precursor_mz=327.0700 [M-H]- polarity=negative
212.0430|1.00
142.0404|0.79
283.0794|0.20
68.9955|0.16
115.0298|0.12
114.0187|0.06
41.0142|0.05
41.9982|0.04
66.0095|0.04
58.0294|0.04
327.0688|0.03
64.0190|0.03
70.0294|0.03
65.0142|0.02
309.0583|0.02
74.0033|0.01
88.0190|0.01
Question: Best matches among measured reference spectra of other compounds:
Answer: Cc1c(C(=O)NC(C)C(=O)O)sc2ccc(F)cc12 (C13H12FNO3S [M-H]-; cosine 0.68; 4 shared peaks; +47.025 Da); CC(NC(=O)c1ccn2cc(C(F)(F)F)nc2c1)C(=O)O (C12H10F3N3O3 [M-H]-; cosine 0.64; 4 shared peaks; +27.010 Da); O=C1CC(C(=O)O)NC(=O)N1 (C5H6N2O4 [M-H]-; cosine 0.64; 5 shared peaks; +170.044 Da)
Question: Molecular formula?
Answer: C13H11F3N4O3
Question: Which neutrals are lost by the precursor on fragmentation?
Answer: CO2 (carbon dioxide) to 283.0794
Question: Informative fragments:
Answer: 41.9982 = cyanate
Question: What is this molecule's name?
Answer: 3-carbamoyl-2-{[2-(trifluoromethyl)quinazolin-4-yl]amino}propanoic acid
Question: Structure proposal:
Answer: NC(=O)CC(Nc1nc(C(F)(F)F)nc2ccccc12)C(=O)O
Question: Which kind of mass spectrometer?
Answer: Orbitrap ID-X, MSn scans merged into one pseudo-MS2
Question: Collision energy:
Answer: NCE 20/30/40/60 merged
